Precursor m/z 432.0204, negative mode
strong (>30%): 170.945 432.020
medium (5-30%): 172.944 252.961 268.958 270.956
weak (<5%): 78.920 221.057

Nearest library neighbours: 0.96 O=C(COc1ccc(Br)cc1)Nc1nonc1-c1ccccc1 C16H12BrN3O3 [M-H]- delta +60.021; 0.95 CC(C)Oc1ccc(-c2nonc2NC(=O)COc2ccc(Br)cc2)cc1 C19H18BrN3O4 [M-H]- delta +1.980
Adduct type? [M-H]-
What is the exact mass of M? 433.0273
Assigned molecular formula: C18H16BrN3O5
Give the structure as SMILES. COc1ccc(-c2nonc2NC(=O)COc2ccc(Br)cc2)cc1OC
Instrument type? Bruker timsTOF Pro 2
Which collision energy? 20 eV
Collision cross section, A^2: 187.3
